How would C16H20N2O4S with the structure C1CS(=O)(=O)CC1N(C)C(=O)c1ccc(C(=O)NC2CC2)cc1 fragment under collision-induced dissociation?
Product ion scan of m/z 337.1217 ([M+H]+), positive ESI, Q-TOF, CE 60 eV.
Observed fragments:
intense, > 30 %: [81.045,103.019 [C7H3O+],104.026 [C7H4O+],119.050 [C8H7O+]]
moderate, 5–30 %: [75.022 [C6H3+],77.040 [C6H5+],91.054 [C7H7+],117.058 [C8H7N+],130.066 [C9H8N+],131.073 [C9H9N+],159.068 [C10H9NO+],160.077 [C10H10NO+]]
CCS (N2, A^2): 179.9
